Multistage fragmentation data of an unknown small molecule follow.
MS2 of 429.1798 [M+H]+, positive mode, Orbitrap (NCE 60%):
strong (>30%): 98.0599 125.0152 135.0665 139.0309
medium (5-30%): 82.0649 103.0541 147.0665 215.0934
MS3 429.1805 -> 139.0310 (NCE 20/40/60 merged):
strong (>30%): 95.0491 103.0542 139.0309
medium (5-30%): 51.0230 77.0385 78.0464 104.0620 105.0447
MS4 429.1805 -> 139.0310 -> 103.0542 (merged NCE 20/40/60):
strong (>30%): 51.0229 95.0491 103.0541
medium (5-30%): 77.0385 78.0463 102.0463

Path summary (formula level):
C21H26ClN6O2+ -(C13H18N6O2)-> C8H8Cl+ -(ClH)-> C8H7+
{"formula": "C21H25ClN6O2", "name": "capivasertib", "smiles": "C1CN(c2ncnc3[nH]ccc23)CCC1(N)C(=O)NC(CCO)c1ccc(Cl)cc1"}
